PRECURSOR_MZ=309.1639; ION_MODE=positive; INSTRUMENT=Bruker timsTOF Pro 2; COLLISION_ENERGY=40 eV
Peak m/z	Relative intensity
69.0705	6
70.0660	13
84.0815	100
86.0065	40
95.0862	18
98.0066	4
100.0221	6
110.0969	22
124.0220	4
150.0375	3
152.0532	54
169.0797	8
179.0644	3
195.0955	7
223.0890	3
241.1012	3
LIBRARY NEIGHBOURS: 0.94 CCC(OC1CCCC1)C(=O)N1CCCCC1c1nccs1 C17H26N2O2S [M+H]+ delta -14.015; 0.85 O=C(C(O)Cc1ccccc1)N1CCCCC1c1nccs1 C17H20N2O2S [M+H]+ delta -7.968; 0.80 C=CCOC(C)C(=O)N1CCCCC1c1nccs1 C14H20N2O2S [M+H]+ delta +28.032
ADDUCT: [M+H]+
NEUTRAL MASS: 308.1558
CANDIDATE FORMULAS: C16H24N2O2S (+2.5 ppm), C14H26FO4P (+4.4 ppm), C9H21FN8OS (+7.5 ppm); 27 CHNOPSFCl formulas within 10 ppm
FORMULA: C16H24N2O2S
FRAGMENTS: 152.0532 C8H10NS+, 110.0969 C7H12N+, 95.0862 C7H11+, 86.0065 C3H4NS+, 84.0815 C5H10N+
DIAGNOSTIC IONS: 84.0815 = tetrahydropyridinium (piperidine type)
RDBE: 6
SMILES: CC(OC1CCCC1)C(=O)N1CCCCC1c1nccs1
